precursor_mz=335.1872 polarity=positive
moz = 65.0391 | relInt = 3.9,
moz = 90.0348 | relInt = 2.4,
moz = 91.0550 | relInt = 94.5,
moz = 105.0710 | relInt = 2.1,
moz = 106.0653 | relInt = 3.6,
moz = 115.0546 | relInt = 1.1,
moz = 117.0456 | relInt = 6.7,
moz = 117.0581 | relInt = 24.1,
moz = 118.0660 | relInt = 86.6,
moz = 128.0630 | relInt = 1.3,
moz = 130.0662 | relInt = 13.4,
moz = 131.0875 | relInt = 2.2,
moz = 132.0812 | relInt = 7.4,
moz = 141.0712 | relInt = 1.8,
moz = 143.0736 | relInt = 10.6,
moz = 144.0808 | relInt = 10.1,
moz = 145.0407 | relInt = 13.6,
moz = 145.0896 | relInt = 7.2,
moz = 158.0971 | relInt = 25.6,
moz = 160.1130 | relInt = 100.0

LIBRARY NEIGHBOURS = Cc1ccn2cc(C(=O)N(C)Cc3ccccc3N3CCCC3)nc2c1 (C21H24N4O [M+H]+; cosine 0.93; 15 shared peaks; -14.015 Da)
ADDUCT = [M+H]+
CANDIDATE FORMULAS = C20H22N4O (+1.7 ppm), C19H27ClN2O (-3.8 ppm), C13H27N4O4P (+8.8 ppm); 33 CHNOPSFCl formulas within 10 ppm
FORMULA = C20H22N4O
FRAGMENTS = 160.1130 C11H14N+, 118.0660 C8H8N+, 91.0550 C7H7+
DIAGNOSTIC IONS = 91.0550 = benzyl/tropylium
GROUPS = amide; aniline nitrogen; benzene ring; pyridine; pyrrolidine; imidazole
SMILES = CN(Cc1ccccc1N1CCCC1)C(=O)c1cn2ccccc2n1
NAME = N-methyl-N-{[2-(pyrrolidin-1-yl)phenyl]methyl}imidazo[1,2-a]pyridine-2-carboxamide
INSTRUMENT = Bruker timsTOF Pro 2
COLLISION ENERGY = 60 eV
CCS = 180.3
